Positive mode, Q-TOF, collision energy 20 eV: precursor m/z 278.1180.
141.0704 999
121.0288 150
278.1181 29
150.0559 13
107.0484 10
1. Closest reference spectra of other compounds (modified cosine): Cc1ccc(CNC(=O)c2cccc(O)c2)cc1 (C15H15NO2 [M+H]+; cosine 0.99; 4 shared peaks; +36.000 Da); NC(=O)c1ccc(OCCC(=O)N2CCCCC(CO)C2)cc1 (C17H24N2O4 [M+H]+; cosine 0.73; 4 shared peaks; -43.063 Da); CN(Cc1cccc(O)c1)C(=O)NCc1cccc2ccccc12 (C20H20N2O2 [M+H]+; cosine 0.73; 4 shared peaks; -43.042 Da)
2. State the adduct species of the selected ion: [M+H]+
3. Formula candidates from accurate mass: C18H15NO2 (+1.6 ppm), C10H19N3O4S (+4.0 ppm), C7H17F2N3O6 (+7.9 ppm); 22 CHNOPSFCl formulas within 10 ppm
4. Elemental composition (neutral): C18H15NO2
5. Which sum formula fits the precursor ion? C18H16NO2+
6. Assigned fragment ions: 141.0704 C11H9+, 121.0288 C7H5O2+
7. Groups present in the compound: amide, phenol, benzene ring
8. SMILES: O=C(NCc1ccc2ccccc2c1)c1cccc(O)c1
